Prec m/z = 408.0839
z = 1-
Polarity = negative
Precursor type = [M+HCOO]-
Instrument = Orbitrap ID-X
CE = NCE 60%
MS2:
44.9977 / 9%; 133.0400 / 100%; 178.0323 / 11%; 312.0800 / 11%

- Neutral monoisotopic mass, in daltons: 363.0853
- Which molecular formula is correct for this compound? C17H15F2N3O2S
- Any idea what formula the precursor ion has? C18H16F2N3O4S-
- Detected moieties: amide; thioether; benzene ring; furan; pyrazole
- Predicted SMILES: O=C(NCCn1cc(-c2ccoc2)cn1)c1ccccc1SC(F)F
- Give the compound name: 2-[(difluoromethyl)sulfanyl]-N-{2-[4-(furan-3-yl)-1H-pyrazol-1-yl]ethyl}benzamide
